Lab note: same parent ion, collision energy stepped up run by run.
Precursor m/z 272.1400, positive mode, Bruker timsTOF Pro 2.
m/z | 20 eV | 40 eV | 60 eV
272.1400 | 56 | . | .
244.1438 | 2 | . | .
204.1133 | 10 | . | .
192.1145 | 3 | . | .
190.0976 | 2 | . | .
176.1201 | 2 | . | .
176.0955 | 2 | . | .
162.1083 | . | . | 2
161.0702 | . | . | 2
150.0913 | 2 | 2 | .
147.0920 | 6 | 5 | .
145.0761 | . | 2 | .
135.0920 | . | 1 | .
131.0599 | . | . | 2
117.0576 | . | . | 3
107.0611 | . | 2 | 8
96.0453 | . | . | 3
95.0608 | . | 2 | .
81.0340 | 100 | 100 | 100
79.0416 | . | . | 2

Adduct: [M+H]+
Formula: C15H17N3O2
Smiles: c1(CNC2CCCN(c3cccnc3)C2=O)ccco1
